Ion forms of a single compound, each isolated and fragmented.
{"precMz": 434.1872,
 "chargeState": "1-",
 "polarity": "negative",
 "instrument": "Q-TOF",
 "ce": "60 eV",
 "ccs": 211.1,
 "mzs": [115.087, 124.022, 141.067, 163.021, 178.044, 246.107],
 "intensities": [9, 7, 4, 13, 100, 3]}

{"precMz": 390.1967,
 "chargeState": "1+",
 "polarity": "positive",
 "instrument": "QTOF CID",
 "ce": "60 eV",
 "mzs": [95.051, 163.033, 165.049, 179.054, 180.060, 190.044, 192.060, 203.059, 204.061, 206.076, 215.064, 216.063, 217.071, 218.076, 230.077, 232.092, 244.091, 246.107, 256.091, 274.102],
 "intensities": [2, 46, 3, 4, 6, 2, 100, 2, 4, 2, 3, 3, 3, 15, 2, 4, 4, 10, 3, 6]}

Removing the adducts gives 389.1890 from 434.1872 as [M+HCOO]-; 389.1894 from 390.1967 as [M+H]+.
Assigned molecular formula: C19H27N5O2S
Can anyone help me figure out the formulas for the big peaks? from the [M+H]+ precursor, 246.107 C13H16N3S+; 218.076 C11H12N3S+; 192.060 C9H10N3S+; 180.060 C8H10N3S+; 163.033 C8H7N2S+
What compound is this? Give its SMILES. CCCNC(=O)CNC(=O)C1CCN(c2ncnc3sc(C)c(C)c23)CC1
Any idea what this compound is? 2-[(1-{5,6-dimethylthieno[2,3-d]pyrimidin-4-yl}piperidin-4-yl)formamido]-N-propylacetamide
